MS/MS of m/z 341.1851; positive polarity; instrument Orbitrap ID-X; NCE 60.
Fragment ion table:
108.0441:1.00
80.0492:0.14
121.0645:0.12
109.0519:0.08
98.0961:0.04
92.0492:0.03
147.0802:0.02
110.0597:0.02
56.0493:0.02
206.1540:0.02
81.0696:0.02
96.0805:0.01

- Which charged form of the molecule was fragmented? [M+H]+
- Which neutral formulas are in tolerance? C17H28ClF3O (-0.7 ppm), C15H33ClN2S2 (+1.3 ppm), C20H24N2O3 (-2.6 ppm), C12H26ClFN6O2 (-3.4 ppm), C18H23F3N2O (+4.6 ppm); 20 CHNOPSFCl formulas within 5 ppm
- Deduce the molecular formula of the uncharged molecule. C20H24N2O3
- Annotate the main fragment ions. 121.0645 C8H9O+, 109.0519 C6H7NO+, 108.0441 C6H6NO+, 98.0961 C6H12N+, 80.0492 C5H6N+
- List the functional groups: amide, alcohol, methoxy, benzene ring, pyridine, piperidine
- Predicted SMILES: COc1ccc(CC2CCN(C(=O)C(O)c3cccnc3)CC2)cc1
